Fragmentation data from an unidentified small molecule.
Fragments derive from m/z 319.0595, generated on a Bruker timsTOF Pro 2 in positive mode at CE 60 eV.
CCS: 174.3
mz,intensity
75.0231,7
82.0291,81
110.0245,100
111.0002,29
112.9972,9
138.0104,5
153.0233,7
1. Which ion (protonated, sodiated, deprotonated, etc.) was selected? [M+H]+
2. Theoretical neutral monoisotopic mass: 318.0520
3. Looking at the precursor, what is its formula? C14H12ClN4O3+
4. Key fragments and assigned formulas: 111.0002 C6H4Cl+, 110.0245 C5H4NO2+, 82.0291 C4H4NO+
5. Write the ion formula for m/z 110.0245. C5H4NO2+
6. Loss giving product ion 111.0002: C8H8N4O3
7. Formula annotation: C14H11ClN4O3
8. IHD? 11
9. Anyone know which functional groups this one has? amide; benzene ring; aryl chloride
10. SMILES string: Cc1cc(C(=O)NCc2nc(-c3ccc(Cl)cc3)no2)on1
